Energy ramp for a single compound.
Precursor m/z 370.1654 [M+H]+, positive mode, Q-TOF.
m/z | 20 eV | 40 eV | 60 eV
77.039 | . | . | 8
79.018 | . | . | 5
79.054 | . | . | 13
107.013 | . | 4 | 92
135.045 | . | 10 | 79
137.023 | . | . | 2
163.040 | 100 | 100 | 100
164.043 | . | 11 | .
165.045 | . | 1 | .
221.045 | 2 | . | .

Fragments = 163.040 C9H7O3+; 135.045 C8H7O2+; 107.013 C6H3O2+; 79.054 C6H7+
Formula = C21H23NO5
Smiles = C(=O)(OCC(=O)NC(C)CCc1ccccc1)c1ccc2c(c1)OCCO2
Name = [(4-phenylbutan-2-yl)carbamoyl]methyl 2,3-dihydro-1,4-benzodioxine-6-carboxylate
